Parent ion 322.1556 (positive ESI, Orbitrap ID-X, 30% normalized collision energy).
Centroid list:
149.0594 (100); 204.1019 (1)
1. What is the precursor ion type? [M+H]+
2. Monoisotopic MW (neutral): 321.1477
3. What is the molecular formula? C19H19N3O2
4. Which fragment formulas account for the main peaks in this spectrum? 149.0594 C9H9O2+
5. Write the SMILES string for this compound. c1ccc2c(c1)ncn2C1CN(Cc2ccc3c(c2)OCCO3)C1
